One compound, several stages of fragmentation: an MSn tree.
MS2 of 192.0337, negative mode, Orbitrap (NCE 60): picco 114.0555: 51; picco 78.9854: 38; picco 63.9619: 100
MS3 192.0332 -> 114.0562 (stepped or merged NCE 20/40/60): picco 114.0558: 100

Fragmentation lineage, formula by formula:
C6H10NO4S- -(CH2O2S)-> C5H8NO2-
Selected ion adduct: [M-H]-. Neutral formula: C6H11NO4S. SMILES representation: CS(=O)(=O)N1CCCC1C(=O)O.
